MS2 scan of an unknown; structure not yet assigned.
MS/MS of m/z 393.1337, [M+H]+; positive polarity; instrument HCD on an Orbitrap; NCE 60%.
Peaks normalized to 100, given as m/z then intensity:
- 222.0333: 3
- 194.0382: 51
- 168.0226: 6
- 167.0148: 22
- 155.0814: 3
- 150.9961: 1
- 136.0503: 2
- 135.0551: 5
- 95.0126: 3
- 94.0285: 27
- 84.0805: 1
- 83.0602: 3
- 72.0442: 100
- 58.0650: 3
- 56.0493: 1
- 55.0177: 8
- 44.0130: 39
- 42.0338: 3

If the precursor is [M+H]+, then M = 393.1337 - 1.0073 = 392.1264 Da.
Mass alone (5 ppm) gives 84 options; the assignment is C16H20N6O4S, error -0.6 ppm, RDBE 10.
Taking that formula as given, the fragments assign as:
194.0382 C8H8N3OS+, loss of C8H13N3O3
168.0226 C6H6N3OS+, loss of C10H15N3O3
167.0148 C6H5N3OS+, loss of C10H16N3O3
135.0551 C7H7N2O+, loss of C9H14N4O3S
83.0602 C4H7N2+, loss of C12H14N4O4S
72.0442 C3H6NO+, loss of C13H15N5O3S
55.0177 C3H3O+, loss of C13H18N6O3S
44.0130 CH2NO+, loss of C15H19N5O3S
Solution: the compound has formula C16H20N6O4S and SMILES CC(Sc1nnc(-c2ccco2)n1CCC(N)=O)C(=O)NC(=O)NC1CC1.
